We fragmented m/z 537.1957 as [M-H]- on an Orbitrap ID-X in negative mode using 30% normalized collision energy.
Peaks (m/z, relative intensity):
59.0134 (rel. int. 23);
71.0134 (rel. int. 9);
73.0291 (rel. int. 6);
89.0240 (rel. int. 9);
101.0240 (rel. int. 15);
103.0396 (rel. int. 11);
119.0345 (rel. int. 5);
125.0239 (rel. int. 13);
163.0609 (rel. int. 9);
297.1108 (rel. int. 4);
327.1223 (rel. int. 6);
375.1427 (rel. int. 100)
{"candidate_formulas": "C25H41Cl2FN2OS2 (+1.6 ppm), C23H38Cl2FN4O3P (-2.4 ppm), C26H34O12 (-3.8 ppm); 229 CHNOPSFCl formulas within 5 ppm", "formula": "C26H34O12", "fragments": "375.1427 C20H23O7-, 101.0240 C4H5O3-, 59.0134 C2H3O2-"}
